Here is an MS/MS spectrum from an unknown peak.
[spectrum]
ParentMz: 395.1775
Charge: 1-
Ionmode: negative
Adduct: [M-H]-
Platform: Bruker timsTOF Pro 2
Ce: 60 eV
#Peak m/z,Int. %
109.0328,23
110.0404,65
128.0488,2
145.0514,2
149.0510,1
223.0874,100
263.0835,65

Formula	C23H25FN2O3
Smiles	O=C(CC1CCCc2ccccc21)Nc1ccc(C(=O)N2CCOCC2)c(F)c1
